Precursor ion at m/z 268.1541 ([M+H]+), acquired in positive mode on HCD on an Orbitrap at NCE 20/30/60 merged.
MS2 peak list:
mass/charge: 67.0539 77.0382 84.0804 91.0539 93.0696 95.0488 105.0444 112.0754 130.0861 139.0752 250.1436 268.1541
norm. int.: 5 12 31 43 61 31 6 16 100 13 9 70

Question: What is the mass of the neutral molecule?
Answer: 267.1471
Question: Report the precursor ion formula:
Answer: C14H22NO4+
Question: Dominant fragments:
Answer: 139.0752 C8H11O2+; 130.0861 C6H12NO2+; 112.0754 C6H10NO+; 95.0488 C6H7O+; 93.0696 C7H9+; 91.0539 C7H7+; 84.0804 C5H10N+; 77.0382 C6H5+
Question: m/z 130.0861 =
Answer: C6H12NO2+
Question: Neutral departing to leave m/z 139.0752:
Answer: C6H11NO2
Question: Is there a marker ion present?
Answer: 84.0804 = tetrahydropyridinium (piperidine type)
Question: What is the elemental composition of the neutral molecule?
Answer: C14H21NO4
Question: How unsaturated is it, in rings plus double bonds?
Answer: 5
Question: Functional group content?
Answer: carboxylic acid; amide; piperidine
Question: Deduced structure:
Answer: O=C(O)C1CCCN(C(=O)C2CC23CCOCC3)C1
